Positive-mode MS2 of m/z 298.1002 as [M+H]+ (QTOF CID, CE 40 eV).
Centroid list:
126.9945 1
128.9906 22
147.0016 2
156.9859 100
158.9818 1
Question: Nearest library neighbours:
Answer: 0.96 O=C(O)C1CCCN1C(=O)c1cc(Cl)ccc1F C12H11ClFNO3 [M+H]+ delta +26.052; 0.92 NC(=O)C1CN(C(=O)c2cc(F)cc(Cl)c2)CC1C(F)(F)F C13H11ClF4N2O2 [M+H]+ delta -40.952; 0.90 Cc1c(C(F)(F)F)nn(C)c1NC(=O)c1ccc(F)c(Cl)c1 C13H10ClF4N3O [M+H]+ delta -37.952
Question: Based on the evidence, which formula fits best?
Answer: C15H17ClFNO2
Question: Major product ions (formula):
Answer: 156.9859 C7H3ClFO+; 128.9906 C6H3ClF+
Question: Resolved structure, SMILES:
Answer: c1(Cl)ccc(F)c(C(=O)N2CCC(C3(O)CC3)CC2)c1
